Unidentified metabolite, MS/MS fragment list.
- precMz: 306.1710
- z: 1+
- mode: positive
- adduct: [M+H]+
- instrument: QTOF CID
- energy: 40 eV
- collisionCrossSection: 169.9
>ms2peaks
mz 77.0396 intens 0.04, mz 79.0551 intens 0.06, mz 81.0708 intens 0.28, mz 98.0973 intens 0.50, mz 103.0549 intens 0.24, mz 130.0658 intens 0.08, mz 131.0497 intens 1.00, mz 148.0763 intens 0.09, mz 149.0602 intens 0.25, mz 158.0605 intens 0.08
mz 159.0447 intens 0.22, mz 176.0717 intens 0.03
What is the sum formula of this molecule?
C17H23NO4
Predicted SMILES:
COC1CCCCC1NC(=O)CCc1ccccc1C(=O)O
Can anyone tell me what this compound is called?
2-(2-{[(1S,2S)-2-methoxycyclohexyl]carbamoyl}ethyl)benzoic acid
